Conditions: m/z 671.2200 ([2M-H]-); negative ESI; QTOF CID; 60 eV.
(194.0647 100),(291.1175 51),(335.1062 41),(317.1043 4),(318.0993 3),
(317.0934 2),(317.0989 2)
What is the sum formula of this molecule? C16H20N2O4S
Sum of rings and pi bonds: 8
What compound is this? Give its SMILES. O=C(O)C1C2CCCC2CN1C(=O)c1csc(C2CCCO2)n1
